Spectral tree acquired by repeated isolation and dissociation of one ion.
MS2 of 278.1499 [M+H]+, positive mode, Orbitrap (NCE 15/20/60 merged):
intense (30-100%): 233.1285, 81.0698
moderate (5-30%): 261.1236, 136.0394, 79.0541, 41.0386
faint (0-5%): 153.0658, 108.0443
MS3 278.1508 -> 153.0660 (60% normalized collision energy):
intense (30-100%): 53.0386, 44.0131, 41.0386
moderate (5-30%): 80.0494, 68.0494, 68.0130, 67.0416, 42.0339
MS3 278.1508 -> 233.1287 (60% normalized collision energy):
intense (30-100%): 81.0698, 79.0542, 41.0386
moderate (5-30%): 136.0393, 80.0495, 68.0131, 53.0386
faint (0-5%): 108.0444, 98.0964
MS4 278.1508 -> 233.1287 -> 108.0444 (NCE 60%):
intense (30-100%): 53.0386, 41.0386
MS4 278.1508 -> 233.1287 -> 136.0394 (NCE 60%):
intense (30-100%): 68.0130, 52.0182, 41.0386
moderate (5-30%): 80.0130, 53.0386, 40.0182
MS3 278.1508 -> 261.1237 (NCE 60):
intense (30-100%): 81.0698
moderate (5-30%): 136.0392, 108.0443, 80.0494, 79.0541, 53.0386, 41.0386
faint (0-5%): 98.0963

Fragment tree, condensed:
C14H20N3O3+ -(C7H11NO)-> C7H9N2O2+
C14H20N3O3+ -(CH3NO)-> C13H17N2O2+ -(C7H11NO)-> C6H6NO+
C14H20N3O3+ -(CH3NO)-> C13H17N2O2+ -(C6H11N)-> C7H6NO2+
C14H20N3O3+ -(H3N)-> C14H17N2O3+
{"formula": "C14H19N3O3", "smiles": "NC(=O)C1(NC(=O)c2cc(C3CC3)no2)CCCCC1"}
